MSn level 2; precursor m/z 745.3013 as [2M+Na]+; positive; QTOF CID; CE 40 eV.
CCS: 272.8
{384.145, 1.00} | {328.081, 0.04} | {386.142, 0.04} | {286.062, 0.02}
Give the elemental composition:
C19H24ClN3O2
Q: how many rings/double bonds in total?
9
